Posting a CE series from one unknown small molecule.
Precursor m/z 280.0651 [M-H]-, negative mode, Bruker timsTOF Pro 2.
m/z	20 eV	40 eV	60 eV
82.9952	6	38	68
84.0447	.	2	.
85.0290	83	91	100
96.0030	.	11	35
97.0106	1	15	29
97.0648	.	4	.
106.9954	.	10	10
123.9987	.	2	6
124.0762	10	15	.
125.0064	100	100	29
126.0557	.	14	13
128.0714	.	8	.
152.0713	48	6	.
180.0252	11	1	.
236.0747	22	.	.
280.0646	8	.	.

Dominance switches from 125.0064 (C6H5OS-) to 85.0290 (C4H5O2-) across the collision energy range.
- Annotated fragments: 236.0747 C12H14NO2S-, 180.0252 C9H8O2S-, 152.0713 C8H10NO2-, 126.0557 C6H8NO2-, 125.0064 C6H5OS-, 124.0762 C7H10NO-, 106.9954 C6H3S-, 97.0106 C5H5S-
- Write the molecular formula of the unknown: C13H15NO4S
- Proper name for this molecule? 1-[2-(thiophen-2-yl)morpholine-4-carbonyl]cyclopropane-1-carboxylic acid
- Propose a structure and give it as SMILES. c1ccc(C2CN(C(=O)C3(C(=O)O)CC3)CCO2)s1
